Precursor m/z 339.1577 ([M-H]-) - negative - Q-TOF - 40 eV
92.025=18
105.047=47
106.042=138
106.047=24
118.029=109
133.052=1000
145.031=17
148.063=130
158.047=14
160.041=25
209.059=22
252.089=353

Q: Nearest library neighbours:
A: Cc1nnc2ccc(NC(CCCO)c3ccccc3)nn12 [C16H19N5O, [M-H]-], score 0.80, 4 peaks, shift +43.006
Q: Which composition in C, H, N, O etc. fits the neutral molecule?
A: C17H20N6O2
Q: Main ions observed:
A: 252.089 C13H10N5O-; 148.063 C6H6N5-; 133.052 C6H5N4-; 118.029 C7H4NO-
Q: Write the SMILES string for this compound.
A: Cc1nc2ccc(NCc3cccc(OCC(=O)N(C)C)c3)nn2n1
Q: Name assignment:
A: N,N-dimethyl-2-{3-[({2-methyl-[1,2,4]triazolo[1,5-b]pyridazin-6-yl}amino)methyl]phenoxy}acetamide
